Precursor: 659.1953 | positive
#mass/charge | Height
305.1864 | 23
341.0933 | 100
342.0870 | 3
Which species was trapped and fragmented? [2M+Na]+. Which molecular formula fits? C16H18N2O3S. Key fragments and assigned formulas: 341.0933 C16H18N2NaO3S+. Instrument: Bruker timsTOF Pro 2. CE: 20 eV. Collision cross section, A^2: 235.3.
